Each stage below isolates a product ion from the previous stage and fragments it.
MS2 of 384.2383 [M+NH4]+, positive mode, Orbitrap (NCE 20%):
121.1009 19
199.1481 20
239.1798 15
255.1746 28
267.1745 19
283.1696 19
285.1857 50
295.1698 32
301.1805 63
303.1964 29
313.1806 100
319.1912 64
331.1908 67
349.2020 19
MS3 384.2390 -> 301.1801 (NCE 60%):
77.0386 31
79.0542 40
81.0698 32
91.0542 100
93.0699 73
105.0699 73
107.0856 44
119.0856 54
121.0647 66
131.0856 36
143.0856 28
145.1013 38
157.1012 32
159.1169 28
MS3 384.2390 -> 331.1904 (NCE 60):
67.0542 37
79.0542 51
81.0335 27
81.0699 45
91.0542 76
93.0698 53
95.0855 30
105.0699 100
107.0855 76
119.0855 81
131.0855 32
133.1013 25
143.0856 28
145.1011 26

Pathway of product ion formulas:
C20H34NO6+ -(CH9NO3)-> C19H25O3+
C20H34NO6+ -(H7NO2)-> C20H27O4+
Molecular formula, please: C20H30O6. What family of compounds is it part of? Dihydrofurans / Furanones. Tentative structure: CC1CCC2(C)C(CC(O)C(O)C23CO3)C1(C)CCC1=CC(O)OC1=O. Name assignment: challenge-230.
